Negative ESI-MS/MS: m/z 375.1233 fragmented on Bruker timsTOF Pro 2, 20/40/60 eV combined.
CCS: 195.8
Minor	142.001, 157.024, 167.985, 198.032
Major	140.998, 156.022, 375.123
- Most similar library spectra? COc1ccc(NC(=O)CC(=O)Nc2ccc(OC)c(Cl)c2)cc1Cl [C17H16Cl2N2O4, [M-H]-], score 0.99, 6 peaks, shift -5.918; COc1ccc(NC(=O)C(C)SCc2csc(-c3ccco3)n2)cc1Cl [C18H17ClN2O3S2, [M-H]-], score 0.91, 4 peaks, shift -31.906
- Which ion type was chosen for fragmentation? [M-H]-
- Possible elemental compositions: C18H21ClN4O3 (+1.0 ppm), C16H18ClFN8 (-5.6 ppm), C17H22F2O7 (-7.4 ppm); 126 CHNOPSFCl formulas within 10 ppm
- What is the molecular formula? C18H21ClN4O3
- Peak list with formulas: 198.032 C9H9ClNO2-, 156.022 C7H7ClNO-
- Structure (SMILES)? CCn1nc2c(cc1=O)CN(CC(=O)Nc1cc(Cl)ccc1OC)CC2
- What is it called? N-(5-chloro-2-methoxyphenyl)-2-{2-ethyl-3-oxo-2H,3H,5H,6H,7H,8H-pyrido[4,3-c]pyridazin-6-yl}acetamide
